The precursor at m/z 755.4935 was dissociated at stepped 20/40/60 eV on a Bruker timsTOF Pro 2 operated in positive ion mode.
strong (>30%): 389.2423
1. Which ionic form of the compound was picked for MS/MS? [2M+Na]+
2. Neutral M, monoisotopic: 366.2519
3. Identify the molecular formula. C20H34N2O4
